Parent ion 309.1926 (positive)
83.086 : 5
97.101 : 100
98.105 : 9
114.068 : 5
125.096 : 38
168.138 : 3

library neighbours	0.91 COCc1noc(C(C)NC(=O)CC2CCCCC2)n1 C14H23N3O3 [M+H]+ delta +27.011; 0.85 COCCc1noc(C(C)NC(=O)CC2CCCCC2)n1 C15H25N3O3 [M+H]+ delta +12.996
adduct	[M+H]+
candidate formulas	C15H24N4O3 (+1.6 ppm), C12H25FN4O4 (-2.1 ppm), C15H32O2S2 (+3.1 ppm), C12H28N4O3S (-9.4 ppm); 14 CHNOPSFCl formulas within 10 ppm
formula	C15H24N4O3
fragments	168.138 C10H18NO+; 125.096 C8H13O+; 114.068 C4H8N3O+; 97.101 C7H13+; 83.086 C6H11+
smiles	Cc1nc(CNC(=O)C(C)NC(=O)CC2CCCCC2)no1
instrument	Bruker timsTOF Pro 2
collision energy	40 eV
ccs	235.9
